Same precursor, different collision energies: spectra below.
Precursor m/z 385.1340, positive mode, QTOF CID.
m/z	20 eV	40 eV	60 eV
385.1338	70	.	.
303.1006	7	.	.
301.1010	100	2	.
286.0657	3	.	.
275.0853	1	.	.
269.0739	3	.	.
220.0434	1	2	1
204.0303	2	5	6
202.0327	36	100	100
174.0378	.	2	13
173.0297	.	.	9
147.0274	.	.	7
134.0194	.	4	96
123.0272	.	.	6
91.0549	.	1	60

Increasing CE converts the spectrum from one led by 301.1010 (C16H17N2O2S+) to one led by 202.0327 (C11H8NOS+).
By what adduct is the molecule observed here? [M+H]+
Molecular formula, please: C19H20N4O3S
Propose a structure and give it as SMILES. C(=O)(c1csc(Cc2ccccc2)n1)N1CC(OC)CC1c1nnc(C)o1
